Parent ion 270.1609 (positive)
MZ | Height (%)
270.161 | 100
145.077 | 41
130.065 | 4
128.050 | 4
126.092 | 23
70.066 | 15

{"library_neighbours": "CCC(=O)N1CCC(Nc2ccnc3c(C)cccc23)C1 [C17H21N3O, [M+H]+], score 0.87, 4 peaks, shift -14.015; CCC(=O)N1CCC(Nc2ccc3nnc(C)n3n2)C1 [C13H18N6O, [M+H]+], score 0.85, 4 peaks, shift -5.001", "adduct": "[M+H]+", "formula": "C16H19N3O", "diagnostic_ions": "70.066 = pyrrolinium (proline/pyrrolidine immonium)", "smiles": "CCC(=O)N1CCC(Nc2ccnc3ccccc23)C1", "name": "1-{3-[(quinolin-4-yl)amino]pyrrolidin-1-yl}propan-1-one", "instrument": "Bruker timsTOF Pro 2", "collision_energy": "20/40/60 eV combined", "ccs": "161.4"}
